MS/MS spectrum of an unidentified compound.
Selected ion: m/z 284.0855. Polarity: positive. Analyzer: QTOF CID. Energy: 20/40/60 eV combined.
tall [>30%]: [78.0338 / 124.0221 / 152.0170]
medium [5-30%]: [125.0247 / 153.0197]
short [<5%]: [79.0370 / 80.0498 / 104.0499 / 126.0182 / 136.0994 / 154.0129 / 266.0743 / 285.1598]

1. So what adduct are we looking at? [M+H]+
2. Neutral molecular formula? C15H13N3OS
3. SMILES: N#CCc1ccc(NC(=O)CSc2ccccn2)cc1
